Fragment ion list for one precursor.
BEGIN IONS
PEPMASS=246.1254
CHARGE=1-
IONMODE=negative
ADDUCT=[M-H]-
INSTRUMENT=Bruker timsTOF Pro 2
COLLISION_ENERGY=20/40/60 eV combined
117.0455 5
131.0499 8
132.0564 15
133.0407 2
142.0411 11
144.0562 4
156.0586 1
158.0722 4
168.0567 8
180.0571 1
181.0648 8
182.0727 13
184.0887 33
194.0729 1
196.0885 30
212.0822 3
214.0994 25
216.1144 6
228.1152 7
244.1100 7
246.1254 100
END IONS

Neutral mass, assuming [M-H]-: 246.1254 + 1.0073 = 247.1327 Da.
The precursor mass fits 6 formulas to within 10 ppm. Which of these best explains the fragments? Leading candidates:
C10H18FN3O3 -2.2 ppm, 42%
C13H17N3O2 +2.4 ppm, 67%
C8H17F4N3O +7.7 ppm, 41%
Fragment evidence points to C13H17N3O2; deviation +2.4 ppm, 7 rings plus double bonds.
Peak-by-peak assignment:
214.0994 C12H12N3O-, loss of methanol (CH4O)
196.0885 C12H10N3-, loss of CH6O2
184.0887 C11H10N3-, loss of C2H6O2
182.0727 C11H8N3-, loss of C2H8O2
168.0567 C10H6N3-, loss of C3H10O2
142.0411 C8H4N3-, loss of C5H12O2
132.0564 C7H6N3-, loss of C6H10O2
Fragment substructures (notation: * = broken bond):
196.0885 *CC1CC(*)CN1c1nc2ccccc2[nH]1
184.0887 *C1CC(*)N(c2nc3ccccc3[nH]2)C1
182.0727 *C1CC(*)N(c2nc3ccccc3[nH]2)C1
142.0411 *CN(*)c1nc2ccccc2[nH]1
Confirmed: COC1CC(CO)N(c2nc3ccccc3[nH]2)C1 (C13H17N3O2).
Remember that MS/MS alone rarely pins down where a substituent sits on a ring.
